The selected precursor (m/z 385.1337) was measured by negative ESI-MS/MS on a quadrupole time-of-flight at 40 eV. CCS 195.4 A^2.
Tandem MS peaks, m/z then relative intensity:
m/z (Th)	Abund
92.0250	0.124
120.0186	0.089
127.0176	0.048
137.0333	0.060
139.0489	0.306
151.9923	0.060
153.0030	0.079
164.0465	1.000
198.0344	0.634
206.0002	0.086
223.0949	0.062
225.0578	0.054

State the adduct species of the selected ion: [M-H]-. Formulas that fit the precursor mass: C19H22N4O3S (-0.7 ppm), C21H23ClF4 (-3.8 ppm), C16H29ClFO5P (-4.0 ppm), C10H23ClN8O6 (-5.0 ppm); 121 CHNOPSFCl formulas within 10 ppm. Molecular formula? C19H22N4O3S. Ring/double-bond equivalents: 11. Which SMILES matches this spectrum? CCOC(=O)c1cnc(SC(C)C(=O)N2CCc3ccccc3C2)nc1N.
